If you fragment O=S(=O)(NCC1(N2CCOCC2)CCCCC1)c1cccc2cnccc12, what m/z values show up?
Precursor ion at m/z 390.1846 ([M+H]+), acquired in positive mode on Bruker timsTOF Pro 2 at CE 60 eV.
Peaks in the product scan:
strong (>30%): 128.050
medium (5-30%): 88.076 101.039 146.061 156.056 209.039
weak (<5%): 95.086 144.045
